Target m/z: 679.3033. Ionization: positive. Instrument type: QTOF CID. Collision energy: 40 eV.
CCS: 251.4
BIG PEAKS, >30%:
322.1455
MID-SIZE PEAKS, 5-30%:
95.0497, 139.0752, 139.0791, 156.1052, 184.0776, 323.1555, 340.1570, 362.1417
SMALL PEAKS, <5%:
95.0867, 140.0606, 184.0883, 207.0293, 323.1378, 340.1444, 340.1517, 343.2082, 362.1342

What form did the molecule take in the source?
[2M+H]+
Formula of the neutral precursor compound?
C17H22FNO5
Give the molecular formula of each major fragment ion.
322.1455 C17H21FNO4+; 139.0791 C8H10FN+; 139.0752 C8H11O2+
Resolved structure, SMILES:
COc1ccc(CC(=O)NCC(C(=O)O)C2CCOCC2)cc1F
Library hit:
3-[2-(3-fluoro-4-methoxyphenyl)acetamido]-2-(oxan-4-yl)propanoic acid
